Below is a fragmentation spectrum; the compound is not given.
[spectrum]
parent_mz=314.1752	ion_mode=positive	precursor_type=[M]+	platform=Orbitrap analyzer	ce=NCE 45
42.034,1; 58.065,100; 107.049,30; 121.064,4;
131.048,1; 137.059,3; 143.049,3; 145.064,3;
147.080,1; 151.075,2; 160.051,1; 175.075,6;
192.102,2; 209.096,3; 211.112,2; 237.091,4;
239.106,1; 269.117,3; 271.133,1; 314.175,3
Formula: C19H24NO3+
Name: Magnocurarine
Smiles: COc1cc2c(cc1O)C(Cc1ccc(O)cc1)[N+](C)(C)CC2
